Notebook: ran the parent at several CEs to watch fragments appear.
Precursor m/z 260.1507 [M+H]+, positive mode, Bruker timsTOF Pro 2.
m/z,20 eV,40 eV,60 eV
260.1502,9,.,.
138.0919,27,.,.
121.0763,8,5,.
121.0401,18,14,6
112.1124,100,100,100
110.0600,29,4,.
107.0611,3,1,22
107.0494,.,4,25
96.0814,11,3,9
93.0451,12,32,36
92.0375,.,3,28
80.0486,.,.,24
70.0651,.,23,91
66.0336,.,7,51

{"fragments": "138.0919 C8H12NO+; 112.1124 C7H14N+; 110.0600 C6H8NO+; 107.0494 C7H7O+; 96.0814 C6H10N+; 80.0486 C5H6N+; 70.0651 C4H8N+; 66.0336 C4H4N+", "formula": "C13H17N5O", "smiles": "CC1CCN(C(=O)c2ccc3nnnn3c2)C(C)C1"}
